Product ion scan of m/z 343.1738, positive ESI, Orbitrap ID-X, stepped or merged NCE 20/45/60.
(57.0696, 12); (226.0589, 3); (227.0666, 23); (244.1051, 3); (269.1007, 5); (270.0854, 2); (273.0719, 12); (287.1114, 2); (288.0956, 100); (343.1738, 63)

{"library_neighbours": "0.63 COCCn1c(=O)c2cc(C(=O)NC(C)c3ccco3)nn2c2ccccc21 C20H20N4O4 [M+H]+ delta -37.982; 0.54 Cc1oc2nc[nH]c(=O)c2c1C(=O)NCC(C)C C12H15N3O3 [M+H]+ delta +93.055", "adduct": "[M+H]+", "neutral_mass": "342.1667", "formula": "C16H21F3N4O", "smiles": "CC(C)CNC(=O)c1cc2nc(C(C)(C)C)cc(C(F)(F)F)n2n1", "name": "5-tert-butyl-N-(2-methylpropyl)-7-(trifluoromethyl)pyrazolo[1,5-a]pyrimidine-2-carboxamide"}
